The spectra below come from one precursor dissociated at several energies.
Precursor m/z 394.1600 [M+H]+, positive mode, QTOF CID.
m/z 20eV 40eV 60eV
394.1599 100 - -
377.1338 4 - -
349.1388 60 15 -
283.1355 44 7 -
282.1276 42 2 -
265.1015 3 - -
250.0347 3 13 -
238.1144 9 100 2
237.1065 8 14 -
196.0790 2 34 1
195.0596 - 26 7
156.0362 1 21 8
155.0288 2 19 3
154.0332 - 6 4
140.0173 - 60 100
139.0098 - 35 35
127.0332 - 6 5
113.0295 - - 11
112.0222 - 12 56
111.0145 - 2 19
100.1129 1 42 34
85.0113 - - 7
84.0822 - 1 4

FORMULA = C19H24FN3O3S
SMILES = CCC(NC(=O)c1sc(COc2ccc(F)cc2)nc1C)(C(N)=O)C(C)C
